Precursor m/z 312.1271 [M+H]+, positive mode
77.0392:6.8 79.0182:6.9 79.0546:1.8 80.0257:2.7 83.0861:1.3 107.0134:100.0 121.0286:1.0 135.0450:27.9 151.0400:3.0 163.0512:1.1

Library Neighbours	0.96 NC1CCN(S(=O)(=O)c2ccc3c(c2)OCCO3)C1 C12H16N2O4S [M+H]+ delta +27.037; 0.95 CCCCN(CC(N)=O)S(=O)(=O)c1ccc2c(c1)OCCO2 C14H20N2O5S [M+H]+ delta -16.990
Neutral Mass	311.1191
Formula	C15H21NO4S
Fragments	135.0450 C8H7O2+, 107.0134 C6H3O2+, 79.0182 C5H3O+, 77.0392 C6H5+
Groups	sulfonamide; benzene ring
Smiles	C1(N(C)S(=O)(=O)c2ccc3c(c2)OCCO3)CC(C)(C)C1
Instrument	Bruker timsTOF Pro 2
Collision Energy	60 eV
Ccs	169.4
